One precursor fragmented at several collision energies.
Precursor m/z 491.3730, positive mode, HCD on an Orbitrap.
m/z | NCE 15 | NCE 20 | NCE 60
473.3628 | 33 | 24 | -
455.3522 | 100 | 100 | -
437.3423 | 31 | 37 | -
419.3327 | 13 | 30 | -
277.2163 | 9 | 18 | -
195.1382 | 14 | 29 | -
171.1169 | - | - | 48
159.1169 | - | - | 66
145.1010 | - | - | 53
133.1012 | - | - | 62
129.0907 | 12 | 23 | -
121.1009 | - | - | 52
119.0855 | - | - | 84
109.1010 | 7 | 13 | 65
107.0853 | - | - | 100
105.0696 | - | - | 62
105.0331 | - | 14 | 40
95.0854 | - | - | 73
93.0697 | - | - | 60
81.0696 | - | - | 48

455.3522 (C30H47O3+) rules the low-energy spectrum, and 107.0853 (C8H11+) rules the high-energy one.
In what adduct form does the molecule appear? [M+H-H2O]+
Major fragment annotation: 473.3628 C30H49O4+; 455.3522 C30H47O3+; 437.3423 C30H45O2+; 277.2163 C18H29O2+; 195.1382 C12H19O2+; 171.1169 C13H15+; 159.1169 C12H15+; 145.1010 C11H13+
Anyone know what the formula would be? C30H52O6
Which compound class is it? Prenol lipids / Triterpenoids
Structure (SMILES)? CC(C)(O)C(O)CCC(CO)C1CCC2(C)C3=C(CC(O)C12C)C1(C)CC(O)C(O)C(C)(C)C1CC3
Name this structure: Fasciculol C
Typical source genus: Psilocybe
